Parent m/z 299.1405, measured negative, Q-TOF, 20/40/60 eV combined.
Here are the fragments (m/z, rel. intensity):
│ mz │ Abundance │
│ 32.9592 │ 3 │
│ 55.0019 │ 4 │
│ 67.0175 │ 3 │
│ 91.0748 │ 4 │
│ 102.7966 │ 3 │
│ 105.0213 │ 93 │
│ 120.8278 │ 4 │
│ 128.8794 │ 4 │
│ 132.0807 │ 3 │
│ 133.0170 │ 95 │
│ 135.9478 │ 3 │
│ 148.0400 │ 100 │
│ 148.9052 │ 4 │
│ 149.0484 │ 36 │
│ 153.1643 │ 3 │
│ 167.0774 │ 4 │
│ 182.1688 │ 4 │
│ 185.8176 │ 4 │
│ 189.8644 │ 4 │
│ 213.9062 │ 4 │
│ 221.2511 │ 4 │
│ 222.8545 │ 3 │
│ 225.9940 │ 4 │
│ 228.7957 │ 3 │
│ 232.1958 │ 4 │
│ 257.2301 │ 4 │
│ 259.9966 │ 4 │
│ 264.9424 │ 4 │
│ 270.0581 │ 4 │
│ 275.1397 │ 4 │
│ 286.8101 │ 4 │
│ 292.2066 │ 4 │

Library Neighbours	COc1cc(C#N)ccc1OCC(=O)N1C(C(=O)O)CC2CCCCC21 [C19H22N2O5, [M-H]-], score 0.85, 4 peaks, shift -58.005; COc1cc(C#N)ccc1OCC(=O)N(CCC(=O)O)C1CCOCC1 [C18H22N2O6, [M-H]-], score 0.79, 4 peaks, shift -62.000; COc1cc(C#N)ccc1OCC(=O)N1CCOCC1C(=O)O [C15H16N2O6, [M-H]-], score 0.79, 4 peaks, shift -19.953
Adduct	[M-H]-
Neutral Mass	300.1474
Candidate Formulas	C17H20N2O3 (+1.3 ppm), C12H23F3N2OS (-1.8 ppm), C15H19F3N2O (+9.4 ppm); 33 CHNOPSFCl formulas within 10 ppm
Formula	C17H20N2O3
Smiles	COc1cc(OCC(=O)NC(C2CC2)C2CC2)ccc1C#N
